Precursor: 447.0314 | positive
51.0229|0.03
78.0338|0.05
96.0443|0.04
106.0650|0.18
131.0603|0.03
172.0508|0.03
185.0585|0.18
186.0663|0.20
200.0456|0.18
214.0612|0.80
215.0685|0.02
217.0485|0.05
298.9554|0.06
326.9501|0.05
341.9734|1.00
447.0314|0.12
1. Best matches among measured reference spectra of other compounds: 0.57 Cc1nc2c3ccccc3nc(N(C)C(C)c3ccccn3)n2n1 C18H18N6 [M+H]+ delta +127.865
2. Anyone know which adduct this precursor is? [M+H]+
3. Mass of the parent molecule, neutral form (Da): 446.0240
4. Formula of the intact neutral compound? C18H15IN4O2
5. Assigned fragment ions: 341.9734 C11H9IN3O2+; 326.9501 C10H6IN3O2+; 214.0612 C11H8N3O2+; 186.0663 C10H8N3O+; 106.0650 C7H8N+; 78.0338 C5H4N+
6. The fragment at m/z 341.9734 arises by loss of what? C7H7N
7. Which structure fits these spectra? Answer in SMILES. COc1cc2c(cc1I)ncc1[nH]c(=O)n(C(C)c3ccccn3)c12
8. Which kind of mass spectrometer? Orbitrap ID-X, MSn scans merged into one pseudo-MS2
9. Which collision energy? merged NCE 20/30/40/60
